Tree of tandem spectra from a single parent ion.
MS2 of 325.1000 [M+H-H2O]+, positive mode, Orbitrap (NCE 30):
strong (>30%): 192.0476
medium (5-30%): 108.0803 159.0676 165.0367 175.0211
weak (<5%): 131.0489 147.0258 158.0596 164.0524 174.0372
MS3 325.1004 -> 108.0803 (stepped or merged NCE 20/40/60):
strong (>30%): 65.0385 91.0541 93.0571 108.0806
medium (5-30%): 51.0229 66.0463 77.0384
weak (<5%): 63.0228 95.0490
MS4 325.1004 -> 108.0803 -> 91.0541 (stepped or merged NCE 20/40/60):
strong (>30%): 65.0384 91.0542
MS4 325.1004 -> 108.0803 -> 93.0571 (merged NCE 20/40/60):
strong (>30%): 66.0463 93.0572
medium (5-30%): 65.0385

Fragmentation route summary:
C18H17N2O2S+ -(C11H7NO2S)-> C7H10N+ -(H3N)-> C7H7+
C18H17N2O2S+ -(C11H7NO2S)-> C7H10N+ -(CH3)-> C6H7N+
1. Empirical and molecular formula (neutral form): C18H18N2O3S
2. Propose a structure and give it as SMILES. Cc1ccccc1NC(=O)NCC(O)c1ccc(-c2ccco2)s1
